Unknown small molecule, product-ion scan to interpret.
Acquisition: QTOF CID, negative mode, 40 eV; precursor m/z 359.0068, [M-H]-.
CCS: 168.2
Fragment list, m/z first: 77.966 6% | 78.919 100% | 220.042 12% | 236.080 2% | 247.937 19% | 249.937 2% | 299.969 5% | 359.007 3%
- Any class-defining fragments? 78.919 = bromide
- Which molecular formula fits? C13H17BrN2O3S
- Moieties: amide, sulfonamide, benzene ring, aryl bromide
- Suggested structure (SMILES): Cc1cccc(S(=O)(=O)NC2(CC(N)=O)CCC2)c1Br
